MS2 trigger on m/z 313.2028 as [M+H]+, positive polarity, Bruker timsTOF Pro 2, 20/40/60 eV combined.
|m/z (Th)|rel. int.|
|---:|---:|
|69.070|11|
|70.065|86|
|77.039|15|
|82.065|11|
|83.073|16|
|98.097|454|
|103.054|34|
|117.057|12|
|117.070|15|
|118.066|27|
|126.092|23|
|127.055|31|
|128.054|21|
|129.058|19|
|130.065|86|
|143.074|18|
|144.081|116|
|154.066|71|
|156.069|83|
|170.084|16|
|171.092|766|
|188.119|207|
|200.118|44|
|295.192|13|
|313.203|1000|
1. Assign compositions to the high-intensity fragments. 188.119 C11H14N3+, 171.092 C11H11N2+, 156.069 C10H8N2+, 154.066 C11H8N+, 144.081 C10H10N+, 130.065 C9H8N+, 98.097 C6H12N+, 70.065 C4H8N+
2. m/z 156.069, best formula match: C10H8N2+
3. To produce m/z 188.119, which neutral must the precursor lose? C7H11NO
4. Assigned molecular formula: C18H24N4O
5. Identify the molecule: 3-methyl-N-{[2-(3-methyl-1H-pyrazol-1-yl)phenyl]methyl}piperidine-3-carboxamide
6. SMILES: Cc1ccn(-c2ccccc2CNC(=O)C2(C)CCCNC2)n1
